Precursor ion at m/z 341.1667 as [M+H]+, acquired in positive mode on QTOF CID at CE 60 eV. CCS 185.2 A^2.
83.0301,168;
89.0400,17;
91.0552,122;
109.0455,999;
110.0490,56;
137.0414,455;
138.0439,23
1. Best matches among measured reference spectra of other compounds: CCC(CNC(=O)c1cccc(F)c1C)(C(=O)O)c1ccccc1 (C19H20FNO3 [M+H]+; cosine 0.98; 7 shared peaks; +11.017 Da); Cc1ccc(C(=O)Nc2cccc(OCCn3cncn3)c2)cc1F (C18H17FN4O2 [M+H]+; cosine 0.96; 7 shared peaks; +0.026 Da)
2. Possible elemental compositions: C11H24N4O8 (0.0 ppm), C20H21FN2O2 (+2.1 ppm), C23H20N2O (+5.5 ppm), C18H29O2PS (-9.3 ppm); 47 CHNOPSFCl formulas within 10 ppm
3. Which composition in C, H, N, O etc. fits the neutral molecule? C20H21FN2O2
4. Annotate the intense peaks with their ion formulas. 137.0414 C8H6FO+, 109.0455 C7H6F+
5. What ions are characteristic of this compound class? 109.0455 = fluorobenzyl
6. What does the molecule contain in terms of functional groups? amide; benzene ring; pyrrolidine; aryl fluoride
7. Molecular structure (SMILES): Cc1ccc(C(=O)N2CCC(C(=O)NCc3ccccc3)C2)cc1F
